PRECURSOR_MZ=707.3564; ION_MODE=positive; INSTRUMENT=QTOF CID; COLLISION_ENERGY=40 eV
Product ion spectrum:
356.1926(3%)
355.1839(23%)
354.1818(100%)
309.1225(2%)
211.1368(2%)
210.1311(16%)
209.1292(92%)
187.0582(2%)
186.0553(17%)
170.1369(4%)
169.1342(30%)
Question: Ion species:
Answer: [2M+H]+
Question: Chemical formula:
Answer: C20H23N3O3
Question: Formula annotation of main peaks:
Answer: 354.1818 C20H24N3O3+; 209.1292 C11H17N2O2+; 186.0553 C11H8NO2+; 169.1342 C9H17N2O+
Question: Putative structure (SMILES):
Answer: CN(C)CCN(Cc1ccco1)C(=O)Cn1ccc(=O)c2ccccc21
